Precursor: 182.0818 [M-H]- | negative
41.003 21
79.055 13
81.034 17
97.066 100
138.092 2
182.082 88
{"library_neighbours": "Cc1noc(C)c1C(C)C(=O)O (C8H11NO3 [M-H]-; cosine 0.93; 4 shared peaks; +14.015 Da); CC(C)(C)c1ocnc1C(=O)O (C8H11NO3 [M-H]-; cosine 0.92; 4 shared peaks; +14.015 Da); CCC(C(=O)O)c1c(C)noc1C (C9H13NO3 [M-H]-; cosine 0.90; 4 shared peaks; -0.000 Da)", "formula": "C9H13NO3", "fragments": "81.034 C5H5O-; 41.003 C2HO-", "smiles": "Cc1noc(C)c1C(C)(C)C(=O)O", "instrument": "Orbitrap ID-X, MSn scans merged into one pseudo-MS2", "collision_energy": "merged NCE 20/30/40/60"}
